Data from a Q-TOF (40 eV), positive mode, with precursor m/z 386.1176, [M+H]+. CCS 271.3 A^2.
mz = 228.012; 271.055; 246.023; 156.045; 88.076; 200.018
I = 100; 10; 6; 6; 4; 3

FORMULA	C19H19N3O4S
PRECURSOR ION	C19H20N3O4S+
FRAGMENTS	271.055 C14H11N2O2S+, 228.012 C12H6NO2S+, 88.076 C4H10NO+
GROUPS	amide, benzene ring, morpholine, furan, thiazole
SMILES	CC(NC(=O)c1csc(-c2cc3ccccc3o2)n1)C(=O)N1CCOCC1
NAME	2-(1-benzofuran-2-yl)-N-[1-(morpholin-4-yl)-1-oxopropan-2-yl]-1,3-thiazole-4-carboxamide
